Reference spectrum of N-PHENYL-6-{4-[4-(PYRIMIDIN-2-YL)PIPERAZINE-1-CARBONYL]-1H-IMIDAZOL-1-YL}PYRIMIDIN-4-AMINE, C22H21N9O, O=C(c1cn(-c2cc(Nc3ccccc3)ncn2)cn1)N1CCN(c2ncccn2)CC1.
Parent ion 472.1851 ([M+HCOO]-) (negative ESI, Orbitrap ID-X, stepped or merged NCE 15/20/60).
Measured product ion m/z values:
Big peaks (above 30% of base peak)	65.998	426.178
Mid-size peaks (5-30%)	94.040	117.045	144.019	235.061	236.092	262.072
Small peaks (below 5%)	141.045	163.098	185.082	195.066	211.061	234.077	257.114	308.125
